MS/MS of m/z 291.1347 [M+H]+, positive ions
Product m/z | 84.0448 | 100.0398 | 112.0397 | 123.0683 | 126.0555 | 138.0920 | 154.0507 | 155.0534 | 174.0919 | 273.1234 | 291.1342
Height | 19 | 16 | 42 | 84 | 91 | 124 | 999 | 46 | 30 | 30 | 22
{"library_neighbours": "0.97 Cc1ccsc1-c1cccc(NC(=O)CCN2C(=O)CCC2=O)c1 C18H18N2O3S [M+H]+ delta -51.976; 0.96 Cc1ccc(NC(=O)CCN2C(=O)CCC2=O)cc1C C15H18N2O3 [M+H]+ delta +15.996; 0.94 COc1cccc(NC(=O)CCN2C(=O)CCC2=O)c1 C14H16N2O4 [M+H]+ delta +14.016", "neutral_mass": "290.1267", "candidate_formulas": "C15H18N2O4 (+2.6 ppm), C18H17F3 (-2.8 ppm), C16H19FN2S (+7.3 ppm), C6H17F3N8S (+8.7 ppm), C12H22N2O4S (-9.0 ppm); 29 CHNOPSFCl formulas within 10 ppm", "formula": "C15H18N2O4", "fragments": "154.0507 C7H8NO3+; 138.0920 C8H12NO+; 126.0555 C6H8NO2+", "smiles": "C(=O)(CCN1C(=O)CCC1=O)Nc1cc(C)ccc1OC", "instrument": "Bruker timsTOF Pro 2", "collision_energy": "stepped 20/40/60 eV", "ccs": "169.1"}
